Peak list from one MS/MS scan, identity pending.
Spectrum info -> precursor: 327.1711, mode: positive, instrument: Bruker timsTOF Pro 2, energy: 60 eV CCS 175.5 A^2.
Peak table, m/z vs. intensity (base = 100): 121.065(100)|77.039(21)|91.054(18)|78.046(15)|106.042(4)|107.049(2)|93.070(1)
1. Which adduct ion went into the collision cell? [M+H]+
2. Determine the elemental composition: C19H22N2O3
3. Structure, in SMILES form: COc1ccc(CN(C)C(=O)NCC2Cc3ccccc3O2)cc1
